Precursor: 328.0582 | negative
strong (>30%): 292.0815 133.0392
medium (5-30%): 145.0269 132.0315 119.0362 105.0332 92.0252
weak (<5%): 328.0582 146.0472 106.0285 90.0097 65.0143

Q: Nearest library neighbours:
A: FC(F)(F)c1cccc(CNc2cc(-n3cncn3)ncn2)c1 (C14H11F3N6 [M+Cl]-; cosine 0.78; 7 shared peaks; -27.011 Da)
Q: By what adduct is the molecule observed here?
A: [M+Cl]-
Q: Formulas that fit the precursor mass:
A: C13H10F3N5 (-0.1 ppm), C12H14F3NO4 (+4.5 ppm), C18H15NOS (+4.7 ppm); 15 CHNOPSFCl formulas within 5 ppm
Q: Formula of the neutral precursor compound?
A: C13H10F3N5
Q: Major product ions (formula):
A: 292.0815 C13H9F3N5-; 145.0269 C7H4F3-; 133.0392 C5H3N5-; 132.0315 C5H2N5-; 119.0362 C5H3N4-
Q: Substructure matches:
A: benzene ring, pyrazole, pyrimidine, trifluoromethyl
Q: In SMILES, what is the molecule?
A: FC(F)(F)c1cccc(CNc2ncnc3[nH]ncc23)c1
Q: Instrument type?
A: Orbitrap ID-X, MSn scans merged into one pseudo-MS2
Q: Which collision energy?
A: stepped or merged NCE 15/20/40/60
